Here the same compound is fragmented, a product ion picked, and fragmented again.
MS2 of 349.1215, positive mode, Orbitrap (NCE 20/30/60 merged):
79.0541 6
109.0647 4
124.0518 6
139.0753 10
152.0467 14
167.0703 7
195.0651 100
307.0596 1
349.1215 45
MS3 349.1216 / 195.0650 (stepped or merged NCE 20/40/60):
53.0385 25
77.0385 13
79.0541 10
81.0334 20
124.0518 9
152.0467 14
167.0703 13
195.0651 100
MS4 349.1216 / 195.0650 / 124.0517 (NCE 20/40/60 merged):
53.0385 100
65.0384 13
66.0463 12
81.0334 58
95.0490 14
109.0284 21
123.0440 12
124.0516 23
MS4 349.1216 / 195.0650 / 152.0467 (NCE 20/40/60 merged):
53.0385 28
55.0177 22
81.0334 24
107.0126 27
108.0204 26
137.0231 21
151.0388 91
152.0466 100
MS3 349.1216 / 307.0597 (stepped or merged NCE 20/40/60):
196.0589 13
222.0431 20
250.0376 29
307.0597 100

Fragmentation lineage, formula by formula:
C17H21N2O4S+, minus C7H10N2S gives C10H11O4+, minus C3H3O2 gives C7H8O2+
C17H21N2O4S+, minus C7H10N2S gives C10H11O4+, minus C2H3O gives C8H8O3+
Ion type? [M+H]+. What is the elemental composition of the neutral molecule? C17H20N2O4S. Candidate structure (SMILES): COc1cc(C(=O)Nc2nc3c(s2)CCCC3)cc(OC)c1OC.
